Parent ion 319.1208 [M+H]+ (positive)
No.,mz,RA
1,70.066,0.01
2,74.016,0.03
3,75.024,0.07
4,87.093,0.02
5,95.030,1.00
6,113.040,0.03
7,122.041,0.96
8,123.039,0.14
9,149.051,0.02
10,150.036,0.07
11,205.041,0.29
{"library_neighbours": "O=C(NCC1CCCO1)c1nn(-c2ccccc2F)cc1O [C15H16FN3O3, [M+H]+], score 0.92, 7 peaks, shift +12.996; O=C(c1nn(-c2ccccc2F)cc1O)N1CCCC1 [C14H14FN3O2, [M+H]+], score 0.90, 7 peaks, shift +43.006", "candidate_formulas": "C8H21ClFN6O2P (-0.3 ppm), C15H15FN4O3 (+2.2 ppm), C8H20F2N6OS2 (+8.5 ppm); 61 CHNOPSFCl formulas within 10 ppm", "formula": "C15H15FN4O3", "fragments": "205.041 C10H6FN2O2+; 95.030 C6H4F+", "smiles": "CN(C(=O)c1nn(-c2ccc(F)cc2)cc1O)C1CCNC1=O", "name": "1-(4-fluorophenyl)-4-hydroxy-N-methyl-N-(2-oxopyrrolidin-3-yl)-1H-pyrazole-3-carboxamide", "instrument": "Bruker timsTOF Pro 2", "collision_energy": "60 eV", "ccs": "170.6"}
